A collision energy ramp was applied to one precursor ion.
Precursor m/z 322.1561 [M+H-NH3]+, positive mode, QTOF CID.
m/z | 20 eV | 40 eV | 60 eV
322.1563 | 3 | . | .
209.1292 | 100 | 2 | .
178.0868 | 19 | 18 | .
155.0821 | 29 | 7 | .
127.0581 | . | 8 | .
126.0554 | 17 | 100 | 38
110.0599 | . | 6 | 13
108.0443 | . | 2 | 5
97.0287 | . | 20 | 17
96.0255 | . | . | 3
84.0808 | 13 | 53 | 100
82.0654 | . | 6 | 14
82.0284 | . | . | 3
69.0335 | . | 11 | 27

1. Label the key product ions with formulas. 126.0554 C6H8NO2+, 110.0599 C6H8NO+, 84.0808 C5H10N+, 82.0654 C5H8N+, 69.0335 C4H5O+
2. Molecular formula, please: C19H22N4O2
3. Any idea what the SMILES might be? Cc1nc(C)n(C2CN(C(=O)C3CC34CCOc3ccccc34)C2)n1
